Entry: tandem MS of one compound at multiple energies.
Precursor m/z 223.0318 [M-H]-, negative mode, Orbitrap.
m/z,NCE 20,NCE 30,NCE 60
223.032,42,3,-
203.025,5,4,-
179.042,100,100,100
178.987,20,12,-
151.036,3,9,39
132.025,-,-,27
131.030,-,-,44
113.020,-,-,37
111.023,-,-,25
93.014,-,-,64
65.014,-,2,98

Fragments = 179.042 C9H5F2N2-, 113.020 C6H3F2-, 93.014 C6H2F-, 65.014 C3HN2-
Formula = C10H6F2N2O2
Name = 3-(2,6-difluorophenyl)-1H-pyrazole-4-carboxylic acid
Smiles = O=C(O)c1cn[nH]c1-c1c(F)cccc1F
